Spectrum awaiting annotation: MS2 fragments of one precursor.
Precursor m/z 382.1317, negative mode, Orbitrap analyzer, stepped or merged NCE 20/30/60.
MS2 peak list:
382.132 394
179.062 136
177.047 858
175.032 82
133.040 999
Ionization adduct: [M-H]-
Predicted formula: C21H22ClN3O2
What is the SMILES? O=C(NCCn1cc(-c2ccco2)cn1)C1(c2ccc(Cl)cc2)CCCC1
